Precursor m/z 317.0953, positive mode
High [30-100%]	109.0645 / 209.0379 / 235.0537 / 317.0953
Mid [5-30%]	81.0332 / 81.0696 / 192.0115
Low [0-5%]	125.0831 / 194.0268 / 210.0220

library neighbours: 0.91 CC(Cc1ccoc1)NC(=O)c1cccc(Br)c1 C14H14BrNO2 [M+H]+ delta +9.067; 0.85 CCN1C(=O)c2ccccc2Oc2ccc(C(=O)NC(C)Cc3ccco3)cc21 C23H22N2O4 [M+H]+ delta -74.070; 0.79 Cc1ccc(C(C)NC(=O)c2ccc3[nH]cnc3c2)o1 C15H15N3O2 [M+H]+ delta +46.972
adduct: [M+H]+
formula: C16H16N2O3S
smiles: CC(Cc1ccoc1)NS(=O)(=O)c1cccc2cccnc12
instrument: Orbitrap ID-X
collision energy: 20% (normalized)
